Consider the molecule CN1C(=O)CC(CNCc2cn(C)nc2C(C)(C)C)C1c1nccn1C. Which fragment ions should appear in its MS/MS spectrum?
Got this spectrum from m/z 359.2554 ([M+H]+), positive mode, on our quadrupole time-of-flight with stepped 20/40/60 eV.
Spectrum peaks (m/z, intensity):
97.076 ... 10 / 109.076 ... 18 / 123.092 ... 3 / 151.124 ... 100 / 359.256 ... 2
CCS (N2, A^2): 190.3
